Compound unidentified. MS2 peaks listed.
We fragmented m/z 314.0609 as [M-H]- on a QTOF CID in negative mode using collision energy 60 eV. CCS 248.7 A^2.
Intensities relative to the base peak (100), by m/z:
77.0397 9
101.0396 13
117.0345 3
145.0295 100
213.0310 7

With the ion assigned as [M-H]-, the free molecule has mass 314.0609 + 1.0073 = 315.0682.
Of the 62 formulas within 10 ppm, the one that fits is C15H13N3O3S (+1.3 ppm, RDBE 11).
Main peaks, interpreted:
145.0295 C9H5O2-, loss of C6H7N3OS
117.0345 C8H5O-, loss of C7H7N3O2S
101.0396 C8H5-, loss of C7H7N3O3S
Structural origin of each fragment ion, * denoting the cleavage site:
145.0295 *c1cc(=O)c2ccccc2o1
In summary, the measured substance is CC(C)c1nnc(NC(=O)c2cc(=O)c3ccccc3o2)s1, of composition C15H13N3O3S.
